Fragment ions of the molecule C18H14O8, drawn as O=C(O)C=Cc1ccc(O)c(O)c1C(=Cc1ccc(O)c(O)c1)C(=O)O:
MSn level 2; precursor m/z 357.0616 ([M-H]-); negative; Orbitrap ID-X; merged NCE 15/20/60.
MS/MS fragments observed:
dominant (over 30%) at m/z 109.0291 [C6H5O2-] 159.0447 [C10H7O2-] 269.0809 [C16H13O4-].
minor (up to 5%) at m/z 108.0214 [C6H4O2-] 121.0293 123.0449 145.0294 [C9H5O2-] 147.0450 [C9H7O2-] 158.0373 [C10H6O2-].
